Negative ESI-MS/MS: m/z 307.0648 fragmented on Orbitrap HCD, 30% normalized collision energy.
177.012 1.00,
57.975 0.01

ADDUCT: [M-H]-
FORMULA: C16H12N4OS
GROUPS: thioether; benzene ring; imidazole; pyrimidine
SMILES: O=c1nc(SCc2nc3ccccc3[nH]2)[nH]c2ccccc12
